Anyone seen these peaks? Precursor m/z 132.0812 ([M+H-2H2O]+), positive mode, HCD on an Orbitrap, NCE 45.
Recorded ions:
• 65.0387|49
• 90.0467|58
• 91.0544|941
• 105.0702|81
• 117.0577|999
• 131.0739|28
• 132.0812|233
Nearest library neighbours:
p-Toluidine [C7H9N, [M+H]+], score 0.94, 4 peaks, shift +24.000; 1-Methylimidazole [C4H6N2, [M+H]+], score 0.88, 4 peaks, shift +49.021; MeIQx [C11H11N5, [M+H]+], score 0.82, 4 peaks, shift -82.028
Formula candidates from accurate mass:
C9H13NO2 (+2.5 ppm), C6H14FNO3 (-4.3 ppm)
Formula:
C9H13NO2
Main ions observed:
117.0577 C8H7N+, 105.0702 C8H9+, 91.0544 C7H7+
Annotation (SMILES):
CC(C)Cc1c[nH]c(C(=O)O)c1
